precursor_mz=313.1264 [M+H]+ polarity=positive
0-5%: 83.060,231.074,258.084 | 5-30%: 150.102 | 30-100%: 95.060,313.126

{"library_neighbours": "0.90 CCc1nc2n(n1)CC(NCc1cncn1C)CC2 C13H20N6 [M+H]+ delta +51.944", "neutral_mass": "312.1198", "formula": "C14H15F3N4O", "smiles": "Cn1cncc1CN1CC(Oc2ccnc(C(F)(F)F)c2)C1", "instrument": "Orbitrap ID-X", "collision_energy": "NCE 20"}
